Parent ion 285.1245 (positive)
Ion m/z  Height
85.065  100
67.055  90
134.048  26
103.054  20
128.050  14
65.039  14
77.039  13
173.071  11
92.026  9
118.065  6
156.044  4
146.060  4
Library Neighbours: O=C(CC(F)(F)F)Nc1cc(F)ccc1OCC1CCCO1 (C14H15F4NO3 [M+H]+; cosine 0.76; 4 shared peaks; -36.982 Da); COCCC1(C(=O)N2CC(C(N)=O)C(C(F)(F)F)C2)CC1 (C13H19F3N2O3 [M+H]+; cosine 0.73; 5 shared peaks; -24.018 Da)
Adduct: [M+H]+
Formula: C16H16N2O3
Smiles: C#CCOc1cccc(-c2noc(C3CCOCC3)n2)c1
Instrument: Bruker timsTOF Pro 2
Collision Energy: 40 eV
